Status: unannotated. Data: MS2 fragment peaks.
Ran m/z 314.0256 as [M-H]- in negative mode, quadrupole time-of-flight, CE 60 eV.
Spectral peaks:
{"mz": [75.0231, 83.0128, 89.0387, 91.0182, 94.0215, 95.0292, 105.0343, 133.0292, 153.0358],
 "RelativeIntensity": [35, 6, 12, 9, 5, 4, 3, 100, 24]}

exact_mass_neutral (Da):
315.0325
Q: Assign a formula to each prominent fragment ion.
153.0358 C8H6FO2-, 133.0292 C8H5O2-, 94.0215 C6H3F-, 89.0387 C7H5-, 75.0231 C6H3-
Calculated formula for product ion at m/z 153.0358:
C8H6FO2-
If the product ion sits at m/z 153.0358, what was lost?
C3H3N3O3S
Which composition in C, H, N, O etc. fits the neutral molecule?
C11H10FN3O5S
Propose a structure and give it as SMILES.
COC(=O)c1ccc(S(=O)(=O)Nc2noc(C)n2)c(F)c1
